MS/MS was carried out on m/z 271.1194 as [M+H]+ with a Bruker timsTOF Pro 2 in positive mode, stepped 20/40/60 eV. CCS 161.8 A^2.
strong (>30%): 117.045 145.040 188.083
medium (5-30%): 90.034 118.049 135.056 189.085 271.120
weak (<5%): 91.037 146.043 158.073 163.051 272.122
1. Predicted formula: C14H14N4O2
2. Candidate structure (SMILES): Cc1cc(CN(C)C(=O)c2ccc(C#N)c(C)n2)no1
3. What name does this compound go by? 5-cyano-N,6-dimethyl-N-[(5-methyl-1,2-oxazol-3-yl)methyl]pyridine-2-carboxamide
